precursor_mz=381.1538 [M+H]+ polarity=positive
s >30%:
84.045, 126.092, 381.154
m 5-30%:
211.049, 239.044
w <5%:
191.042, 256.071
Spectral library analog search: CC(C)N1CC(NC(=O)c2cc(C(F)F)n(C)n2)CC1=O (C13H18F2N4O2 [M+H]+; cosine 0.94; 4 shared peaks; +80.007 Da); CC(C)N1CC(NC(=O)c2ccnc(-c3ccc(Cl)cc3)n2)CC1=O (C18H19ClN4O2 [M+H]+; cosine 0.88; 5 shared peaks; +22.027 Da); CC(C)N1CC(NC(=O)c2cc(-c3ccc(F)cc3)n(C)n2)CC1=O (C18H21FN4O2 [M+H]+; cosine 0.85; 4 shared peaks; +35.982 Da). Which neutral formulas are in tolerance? C14H25ClN4O6 (+0.7 ppm), C18H19F3N4O2 (+1.3 ppm), C17H23F3O6 (+4.9 ppm), C13H28ClF2N2O4P (+5.8 ppm), C20H22F2O5 (+7.9 ppm); 109 CHNOPSFCl formulas within 10 ppm. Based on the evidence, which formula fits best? C18H19F3N4O2. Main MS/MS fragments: 239.044 C11H6F3N2O+, 211.049 C10H6F3N2+, 126.092 C7H12NO+, 84.045 C4H6NO+. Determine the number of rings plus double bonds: 10. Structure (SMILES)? CC(C)N1CC(NC(=O)c2cccc(-n3nccc3C(F)(F)F)c2)CC1=O. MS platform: Bruker timsTOF Pro 2. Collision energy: stepped 20/40/60 eV. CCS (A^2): 191.6.
